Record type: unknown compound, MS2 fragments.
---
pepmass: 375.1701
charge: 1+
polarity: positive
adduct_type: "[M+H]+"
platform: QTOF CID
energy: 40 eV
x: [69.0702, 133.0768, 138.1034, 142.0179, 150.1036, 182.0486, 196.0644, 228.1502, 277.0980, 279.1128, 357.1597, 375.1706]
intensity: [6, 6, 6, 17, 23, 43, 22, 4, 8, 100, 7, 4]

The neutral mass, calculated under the [M+H]+ assumption, is 375.1701 - 1.0073 = 374.1628 Da.
Formula: C18H23ClN6O, +1.7 ppm, RDBE 10 (one of 91 candidates at 10 ppm).
What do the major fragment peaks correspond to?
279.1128 C12H16ClN6+, loss of C6H8O
277.0980 C12H14ClN6+, loss of C6H10O
196.0644 C9H11ClN3+, loss of C9H13N3O
182.0486 C8H9ClN3+, loss of C10H15N3O
142.0179 C5H5ClN3+, loss of C13H19N3O
The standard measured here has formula C18H23ClN6O and structure O=C(Nc1c[nH]nc1C1CCCN(c2ncc(Cl)cn2)C1)C1CCCC1.
